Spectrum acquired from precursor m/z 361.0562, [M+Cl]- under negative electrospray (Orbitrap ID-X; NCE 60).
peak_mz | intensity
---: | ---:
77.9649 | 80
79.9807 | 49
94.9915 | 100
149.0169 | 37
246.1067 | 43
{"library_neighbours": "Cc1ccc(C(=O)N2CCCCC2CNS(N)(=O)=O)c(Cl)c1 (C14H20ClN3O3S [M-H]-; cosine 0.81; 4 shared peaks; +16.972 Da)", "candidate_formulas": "C13H18N4O2S2 (-1.0 ppm), C12H14N4O7 (+1.7 ppm), C11H12F2N8S (-1.8 ppm), C15H13F3N2O3 (-3.2 ppm); 41 CHNOPSFCl formulas within 5 ppm", "formula": "C13H18N4O2S2", "fragments": "246.1067 C13H16N3S-; 94.9915 H3N2O2S-; 79.9807 H2NO2S-; 77.9649 NO2S-", "smiles": "NS(=O)(=O)NCC1CCCN(c2nc3ccccc3s2)C1"}
